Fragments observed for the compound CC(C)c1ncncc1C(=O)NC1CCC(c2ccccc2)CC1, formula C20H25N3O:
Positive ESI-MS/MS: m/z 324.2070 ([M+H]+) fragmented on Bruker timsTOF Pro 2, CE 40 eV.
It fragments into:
Major (over 30%) at m/z 91.055 / 149.071.
Moderate (5 to 30%) at m/z 81.071 / 94.066 / 96.081 / 117.070 / 121.077 / 122.061 / 123.092 / 124.076 / 131.061 / 139.087 / 151.086 / 157.102 / 166.098 / 174.128.
Minor (up to 5%) at m/z 67.055 / 79.055 / 104.050 / 108.068.
Ion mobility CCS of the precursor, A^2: 195.1
